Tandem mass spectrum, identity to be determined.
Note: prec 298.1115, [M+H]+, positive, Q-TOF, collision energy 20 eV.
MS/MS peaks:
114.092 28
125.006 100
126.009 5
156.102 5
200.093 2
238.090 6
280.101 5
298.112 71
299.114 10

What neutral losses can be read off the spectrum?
H2O (water) to 280.101; C2H4O2 (acetic acid) to 238.090
What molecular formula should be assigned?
C14H19NO4S
SMILES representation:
Cc1ccc(C(=O)N(CCC(=O)O)CC2CCCO2)s1
